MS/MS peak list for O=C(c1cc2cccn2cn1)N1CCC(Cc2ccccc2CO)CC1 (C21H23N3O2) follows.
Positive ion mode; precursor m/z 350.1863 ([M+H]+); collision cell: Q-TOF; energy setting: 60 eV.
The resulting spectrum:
strong (>30%): 117.0453 [C7H5N2+]
medium (5-30%): 90.0344 [C6H4N+] 145.0402 [C8H5N2O+]
